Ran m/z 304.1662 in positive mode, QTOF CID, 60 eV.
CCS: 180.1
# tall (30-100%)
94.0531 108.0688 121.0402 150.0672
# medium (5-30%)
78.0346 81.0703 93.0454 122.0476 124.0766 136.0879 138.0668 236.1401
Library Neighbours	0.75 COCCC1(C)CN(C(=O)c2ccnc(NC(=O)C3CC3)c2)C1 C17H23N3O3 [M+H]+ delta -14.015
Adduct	[M+H]+
Neutral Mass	303.1583
Formula	C16H21N3O3
Fragments	150.0672 C7H8N3O+; 121.0402 C6H5N2O+; 94.0531 C5H6N2+
Smiles	CC1(C)C(O)CCN1C(=O)c1ccnc(NC(=O)C2CC2)c1
